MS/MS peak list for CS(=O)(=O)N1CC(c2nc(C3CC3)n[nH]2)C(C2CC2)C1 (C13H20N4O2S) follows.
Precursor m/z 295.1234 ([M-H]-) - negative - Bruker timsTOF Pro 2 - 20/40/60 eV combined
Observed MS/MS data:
Product m/z|abundance|assignment
134.0729|5.4|C7H8N3-
158.0712|5.2|C9H8N3-
215.1264|3.0|
217.1454|100.0|C12H17N4-
295.1227|57.7|C13H19N4O2S-
